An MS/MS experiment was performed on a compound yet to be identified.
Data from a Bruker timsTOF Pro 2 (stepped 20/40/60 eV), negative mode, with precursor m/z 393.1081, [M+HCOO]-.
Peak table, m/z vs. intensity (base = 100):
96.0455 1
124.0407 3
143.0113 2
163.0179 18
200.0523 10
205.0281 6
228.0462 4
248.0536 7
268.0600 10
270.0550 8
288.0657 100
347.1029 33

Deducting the [M+HCOO]- adduct from the precursor gives 393.1081 - 44.9982 = 348.1099 Da.
Candidates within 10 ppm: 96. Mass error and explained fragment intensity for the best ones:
C15H16F4N2O3 +0.6 ppm, 98%
C13H13FN8O3 +1.2 ppm, 100%
C20H16N2O4 -3.2 ppm, 100%
Fragment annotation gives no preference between C15H16F4N2O3 and C20H16N2O4; C15H16F4N2O3 is the formula (+0.6 ppm, RDBE 7).
MS2 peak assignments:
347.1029 C15H15F4N2O3-, loss of formic acid from the adduct (CH2O2)
288.0657 C13H10F4NO2-, loss of C3H7NO3
270.0550 C13H8F4NO-, loss of C3H9NO4
205.0281 C9H5F4O-, loss of C7H12N2O4
163.0179 C7H3F4-, loss of C9H14N2O5
Fragment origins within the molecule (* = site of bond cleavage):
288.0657 *C1(O)CCCN(C(=O)c2cc(F)cc(C(F)(F)F)c2)C1
270.0550 *C1(*)CCCN(C(=O)c2cc(F)cc(C(F)(F)F)c2)C1
163.0179 *c1cc(F)cc(C(F)(F)F)c1
All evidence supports C15H16F4N2O3 with the connectivity NC(=O)CC1(O)CCCN(C(=O)c2cc(F)cc(C(F)(F)F)c2)C1.
